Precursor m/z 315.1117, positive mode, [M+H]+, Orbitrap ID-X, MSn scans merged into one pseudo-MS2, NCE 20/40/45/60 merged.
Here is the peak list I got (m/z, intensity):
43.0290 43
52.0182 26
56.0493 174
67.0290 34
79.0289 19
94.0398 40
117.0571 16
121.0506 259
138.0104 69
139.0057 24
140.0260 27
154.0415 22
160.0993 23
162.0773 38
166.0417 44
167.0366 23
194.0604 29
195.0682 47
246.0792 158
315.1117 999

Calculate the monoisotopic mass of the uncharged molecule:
314.1047
Formulas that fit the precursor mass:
C15H15ClN6 (-0.8 ppm), C13H11FN8O (+1.4 ppm), C17H18ClF3 (-1.6 ppm), C14H25Cl2FS (+2.0 ppm), C13H19N2O5P (+4.0 ppm); 26 CHNOPSFCl formulas within 5 ppm
Suggest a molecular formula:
C15H15ClN6
Write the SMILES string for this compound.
Clc1ccc(N2CCN(c3ccc4nncn4n3)CC2)cc1
